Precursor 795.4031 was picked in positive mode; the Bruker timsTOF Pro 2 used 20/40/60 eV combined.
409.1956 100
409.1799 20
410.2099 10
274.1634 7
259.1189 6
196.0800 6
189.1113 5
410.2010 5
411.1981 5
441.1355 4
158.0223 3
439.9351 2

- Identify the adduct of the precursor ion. [2M+Na]+
- What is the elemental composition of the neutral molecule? C19H26N6O3
- Top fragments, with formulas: 274.1634 C12H21N5NaO+; 259.1189 C13H15N4O2+; 189.1113 C8H14N4Na+; 158.0223 C7H5NNaO2+
- Resolved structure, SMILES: N1(C(=O)c2c(C)ccnc2O)CCC(N(C)Cc2cc(=O)[nH]c(N(C)C)n2)C1
